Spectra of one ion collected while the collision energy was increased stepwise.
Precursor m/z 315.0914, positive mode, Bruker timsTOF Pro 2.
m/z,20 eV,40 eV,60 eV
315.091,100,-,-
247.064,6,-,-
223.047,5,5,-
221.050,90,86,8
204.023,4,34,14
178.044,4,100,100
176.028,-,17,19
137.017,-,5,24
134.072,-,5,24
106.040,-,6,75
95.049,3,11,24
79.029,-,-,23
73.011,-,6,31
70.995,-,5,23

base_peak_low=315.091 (C15H15N4O2S+); base_peak_high=178.044 (C8H8N3S+)
{"adduct": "[M+H]+", "fragments": "221.050 C9H9N4OS+, 204.023 C9H6N3OS+, 178.044 C8H8N3S+, 176.028 C8H6N3S+, 137.017 C6H5N2S+, 95.049 C6H7O+, 79.029 C4H3N2+", "formula": "C15H14N4O2S", "smiles": "Cc1nc(-c2ncccn2)sc1C(=O)NC(C)c1ccco1"}
